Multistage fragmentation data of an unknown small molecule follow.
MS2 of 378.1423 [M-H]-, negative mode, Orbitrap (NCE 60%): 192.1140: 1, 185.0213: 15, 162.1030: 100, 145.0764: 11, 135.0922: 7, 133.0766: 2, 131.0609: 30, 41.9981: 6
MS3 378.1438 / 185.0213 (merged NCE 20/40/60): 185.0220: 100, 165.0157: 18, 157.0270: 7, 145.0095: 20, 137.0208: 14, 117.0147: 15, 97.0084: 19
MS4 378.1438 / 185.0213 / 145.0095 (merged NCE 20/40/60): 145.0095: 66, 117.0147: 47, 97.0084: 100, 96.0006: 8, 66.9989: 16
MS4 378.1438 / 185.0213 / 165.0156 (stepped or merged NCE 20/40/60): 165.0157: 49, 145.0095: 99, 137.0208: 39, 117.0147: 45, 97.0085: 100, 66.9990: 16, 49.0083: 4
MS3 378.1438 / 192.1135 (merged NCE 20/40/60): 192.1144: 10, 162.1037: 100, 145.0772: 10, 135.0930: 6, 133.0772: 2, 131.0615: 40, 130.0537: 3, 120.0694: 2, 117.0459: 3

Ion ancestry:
C19H19F3N3O2-, minus C9H5F3O gives C10H14N3O-
{"formula": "C19H20F3N3O2", "smiles": "O=C(Cc1ccc(C(F)(F)F)cc1)N1CCc2[nH]cnc2C12CCOCC2"}
